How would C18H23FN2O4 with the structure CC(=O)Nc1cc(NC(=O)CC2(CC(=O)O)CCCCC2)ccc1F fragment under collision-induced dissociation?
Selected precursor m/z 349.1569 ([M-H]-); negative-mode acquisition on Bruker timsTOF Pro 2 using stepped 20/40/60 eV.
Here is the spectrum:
349.157	999	C18H22FN2O4-
305.167	407	C17H22FN2O2-
285.161	320	C17H21N2O2-
147.056	261	C8H7N2O-
167.063	220	C8H8FN2O-
125.052	176	C6H6FN2-
137.097	68	C9H13O-
263.156	67	C15H20FN2O-
